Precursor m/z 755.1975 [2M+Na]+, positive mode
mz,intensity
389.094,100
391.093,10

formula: C20H18N2O3S
precursor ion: C40H36N4NaO6S2+
instrument: Bruker timsTOF Pro 2
collision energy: 40 eV
ccs: 278.4
